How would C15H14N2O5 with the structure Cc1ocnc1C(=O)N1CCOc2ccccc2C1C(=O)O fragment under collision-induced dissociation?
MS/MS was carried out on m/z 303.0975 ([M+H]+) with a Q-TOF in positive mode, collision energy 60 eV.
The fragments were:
strong (>30%): 109.0403 110.0243
medium (5-30%): 148.0766 153.0663
weak (<5%): 68.0138 77.0394 91.0546 131.0492
Collision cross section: 162.6
